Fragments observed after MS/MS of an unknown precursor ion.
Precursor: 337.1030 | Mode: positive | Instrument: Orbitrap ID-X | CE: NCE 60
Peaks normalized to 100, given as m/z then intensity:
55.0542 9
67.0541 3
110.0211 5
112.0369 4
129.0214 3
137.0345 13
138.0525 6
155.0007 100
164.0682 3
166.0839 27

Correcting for [M+H]+, the parent compound comes out at 337.1030 - 1.0073 = 336.0957 Da.
Elemental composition C13H16ClF3N4O (-2.2 ppm, RDBE 6), picked from 45 formulas within 5 ppm.
Consistent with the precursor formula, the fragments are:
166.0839 C7H11F3N+, loss of C6H6ClN3O
164.0682 C7H9F3N+, loss of C6H8ClN3O
155.0007 C6H4ClN2O+, loss of C7H13F3N2
138.0525 C5H7F3N+, loss of C8H10ClN3O
129.0214 C5H6ClN2+, loss of C8H11F3N2O
112.0369 C3H5F3N+, loss of C10H12ClN3O
110.0211 C3H3F3N+, loss of C10H14ClN3O
55.0542 C4H7+, loss of C9H10ClF3N4O
Output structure O=C(NCC1CCN(CC(F)(F)F)C1)Nc1cncc(Cl)c1, formula C13H16ClF3N4O.
